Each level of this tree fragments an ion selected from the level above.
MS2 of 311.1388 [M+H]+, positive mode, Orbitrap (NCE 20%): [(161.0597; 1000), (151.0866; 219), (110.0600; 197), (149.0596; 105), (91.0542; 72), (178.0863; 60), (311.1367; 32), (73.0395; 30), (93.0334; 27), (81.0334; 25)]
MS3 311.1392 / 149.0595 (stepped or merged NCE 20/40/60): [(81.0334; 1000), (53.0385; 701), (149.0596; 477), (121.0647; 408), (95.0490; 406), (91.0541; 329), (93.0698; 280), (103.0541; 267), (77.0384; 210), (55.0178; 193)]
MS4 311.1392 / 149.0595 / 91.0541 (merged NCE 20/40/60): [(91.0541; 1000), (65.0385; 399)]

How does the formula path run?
C18H19N2O3+, minus C9H10N2O gives C9H9O2+, minus C2H2O2 gives C7H7+
1. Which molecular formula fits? C18H18N2O3
2. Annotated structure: O=C(NCc1ccccc1)NCC(c1ccco1)c1ccco1
